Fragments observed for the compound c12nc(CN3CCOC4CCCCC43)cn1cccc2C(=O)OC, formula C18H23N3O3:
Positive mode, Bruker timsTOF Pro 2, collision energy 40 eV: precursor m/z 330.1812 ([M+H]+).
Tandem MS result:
m/z 131.0613 / 80 C8H7N2+, 145.0409 / 64 C8H5N2O+, 154.1237 / 117 C9H16NO+, 163.0510 / 50 C8H7N2O2+, 177.0667 / 77 C9H9N2O2+, 189.0669 / 1000 C10H9N2O2+.
CCS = 178.8
